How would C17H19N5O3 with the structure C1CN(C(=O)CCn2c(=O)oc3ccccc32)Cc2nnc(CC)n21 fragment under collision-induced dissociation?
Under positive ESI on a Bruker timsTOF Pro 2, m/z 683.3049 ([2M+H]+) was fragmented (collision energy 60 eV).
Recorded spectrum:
- MEDIUM, 5–30 %: 148.0406 153.1143 190.0500 207.1255
- STRONG, > 30 %: 342.1569
